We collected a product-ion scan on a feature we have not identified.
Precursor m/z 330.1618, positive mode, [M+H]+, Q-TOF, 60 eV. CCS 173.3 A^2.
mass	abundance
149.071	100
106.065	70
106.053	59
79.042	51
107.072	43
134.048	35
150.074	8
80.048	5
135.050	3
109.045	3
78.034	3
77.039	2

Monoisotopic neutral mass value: 329.1540
Annotated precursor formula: C18H21FN3O2+
Determine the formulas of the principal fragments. 149.071 C8H9N2O+, 107.072 C7H9N+, 106.065 C7H8N+, 106.053 C6H6N2+, 79.042 C5H5N+
Annotation, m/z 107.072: C7H9N+
Going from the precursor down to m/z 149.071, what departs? C10H12FNO
What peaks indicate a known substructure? 109.045 = fluorobenzyl, 77.039 = phenyl
What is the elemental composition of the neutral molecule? C18H20FN3O2
Degree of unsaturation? 10
Does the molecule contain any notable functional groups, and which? urea, benzene ring, pyridine, morpholine, aryl fluoride
Any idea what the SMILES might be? CC(NC(=O)N1CCOC(c2cccc(F)c2)C1)c1cccnc1
